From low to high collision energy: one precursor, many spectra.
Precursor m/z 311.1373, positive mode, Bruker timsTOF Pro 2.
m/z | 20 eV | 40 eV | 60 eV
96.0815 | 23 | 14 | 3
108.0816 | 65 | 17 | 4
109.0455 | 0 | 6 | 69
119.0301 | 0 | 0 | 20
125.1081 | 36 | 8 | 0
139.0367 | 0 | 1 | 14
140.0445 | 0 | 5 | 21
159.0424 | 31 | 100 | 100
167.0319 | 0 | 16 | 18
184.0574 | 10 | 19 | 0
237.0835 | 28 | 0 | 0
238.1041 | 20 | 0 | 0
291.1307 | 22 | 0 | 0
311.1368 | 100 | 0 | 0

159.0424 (C8H6F3+) becomes the base peak at high energy, while 311.1368 (C16H18F3N2O+) holds that role at low energy.
ADDUCT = [M+H]+
FORMULA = C16H17F3N2O
SMILES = N#CCCN(CC1CC1)C(=O)Cc1cccc(C(F)(F)F)c1
